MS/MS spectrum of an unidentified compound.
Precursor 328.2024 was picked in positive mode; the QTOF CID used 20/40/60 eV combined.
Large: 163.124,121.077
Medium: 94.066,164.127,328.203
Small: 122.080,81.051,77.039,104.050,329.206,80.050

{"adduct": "[M+H]+", "formula": "C19H25N3O2", "groups": "amide; methoxy; benzene ring; pyrazole", "smiles": "COc1ccc(CC(=O)NC2CCCc3cn(C(C)C)nc32)cc1", "name": "2-(4-methoxyphenyl)-N-[2-(propan-2-yl)-4,5,6,7-tetrahydro-2H-indazol-7-yl]acetamide"}
